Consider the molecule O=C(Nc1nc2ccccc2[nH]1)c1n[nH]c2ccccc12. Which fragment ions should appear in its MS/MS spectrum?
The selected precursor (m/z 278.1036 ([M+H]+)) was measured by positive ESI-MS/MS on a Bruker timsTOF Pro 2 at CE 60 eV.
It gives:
- S [> 30 %]: 90.0339; 117.0452 [C7H5N2+]; 145.0404 [C8H5N2O+]
- M [5–30 %]: 89.0386; 92.0498; 134.0716 [C7H8N3+]
- W [≤ 5 %]: 63.0231; 93.0571; 107.0603; 132.0568 [C7H6N3+]; 160.0506 [C8H6N3O+]
Ion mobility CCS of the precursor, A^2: 163.4
